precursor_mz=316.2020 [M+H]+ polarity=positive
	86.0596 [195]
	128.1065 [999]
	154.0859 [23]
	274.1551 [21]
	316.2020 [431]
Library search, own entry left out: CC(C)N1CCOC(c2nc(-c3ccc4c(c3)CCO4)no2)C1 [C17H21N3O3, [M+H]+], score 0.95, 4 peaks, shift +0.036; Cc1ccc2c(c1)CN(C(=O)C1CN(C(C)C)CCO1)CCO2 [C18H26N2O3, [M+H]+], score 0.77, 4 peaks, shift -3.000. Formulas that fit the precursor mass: C18H25N3O2 (+0.1 ppm), C9H27FN7O2P (-0.2 ppm), C10H27ClFN7O (-0.8 ppm), C11H25N9S (-2.0 ppm); 10 CHNOPSFCl formulas within 5 ppm. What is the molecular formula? C18H25N3O2. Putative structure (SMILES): c1(-c2ccc(C(C)C)cc2)noc(C2CN(C(C)C)CCO2)n1. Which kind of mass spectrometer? Orbitrap ID-X. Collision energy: 20% (normalized).
